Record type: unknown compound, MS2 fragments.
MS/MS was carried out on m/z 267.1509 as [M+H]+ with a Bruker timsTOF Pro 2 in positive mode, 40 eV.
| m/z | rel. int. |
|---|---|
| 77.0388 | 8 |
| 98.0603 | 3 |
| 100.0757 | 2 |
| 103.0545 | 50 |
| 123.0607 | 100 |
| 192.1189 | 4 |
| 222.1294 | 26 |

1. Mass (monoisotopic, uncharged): 266.1431
2. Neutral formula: C14H19FN2O2
3. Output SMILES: CC1OCCN(CCc2ccccc2F)C1C(N)=O
4. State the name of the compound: (2R,3S)-4-[2-(2-fluorophenyl)ethyl]-2-methylmorpholine-3-carboxamide
